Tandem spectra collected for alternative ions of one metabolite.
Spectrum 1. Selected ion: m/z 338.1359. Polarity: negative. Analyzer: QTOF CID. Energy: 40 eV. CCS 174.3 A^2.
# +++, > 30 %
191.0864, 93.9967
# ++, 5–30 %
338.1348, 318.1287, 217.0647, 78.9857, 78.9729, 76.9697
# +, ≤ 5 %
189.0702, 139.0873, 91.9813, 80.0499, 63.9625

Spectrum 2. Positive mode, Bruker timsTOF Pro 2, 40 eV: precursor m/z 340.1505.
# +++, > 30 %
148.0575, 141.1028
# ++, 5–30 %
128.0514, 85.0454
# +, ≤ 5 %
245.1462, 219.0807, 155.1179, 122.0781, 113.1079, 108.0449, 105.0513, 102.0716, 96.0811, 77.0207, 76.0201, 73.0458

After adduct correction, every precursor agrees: 339.1432 from 338.1359 as [M-H]-, 339.1432 from 340.1505 as [M+H]+.
formula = C13H23F2N3O3S
fragments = from the [M+H]+ precursor, 245.1462 C12H19F2N2O+, 148.0575 C6H8F2NO+, 141.1028 C7H13N2O+, 122.0781 C5H10F2N+, 85.0454 C5H6F+
smiles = CS(=O)(=O)NCC1CCCCN1C(=O)N1CCC(F)(F)CC1
